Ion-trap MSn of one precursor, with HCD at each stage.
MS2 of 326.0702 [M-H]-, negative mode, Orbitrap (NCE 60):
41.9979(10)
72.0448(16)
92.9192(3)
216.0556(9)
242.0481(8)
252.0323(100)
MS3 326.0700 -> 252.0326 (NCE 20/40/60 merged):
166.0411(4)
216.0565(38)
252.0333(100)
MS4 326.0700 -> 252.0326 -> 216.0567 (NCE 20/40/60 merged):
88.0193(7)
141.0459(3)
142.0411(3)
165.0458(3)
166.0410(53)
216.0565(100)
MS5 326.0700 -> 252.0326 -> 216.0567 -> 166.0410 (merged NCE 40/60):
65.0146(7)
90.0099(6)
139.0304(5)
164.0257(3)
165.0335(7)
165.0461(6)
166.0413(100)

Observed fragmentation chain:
C17H13ClN3O2- -(C3H6O2)-> C14H7ClN3- -(ClH)-> C14H6N3- -(C4H2)-> C10H4N3-
FORMULA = C17H14ClN3O2
SMILES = C(C)C(=O)Nc1ccccc1-c1nc2cc(Cl)ccc2[nH]c1=O
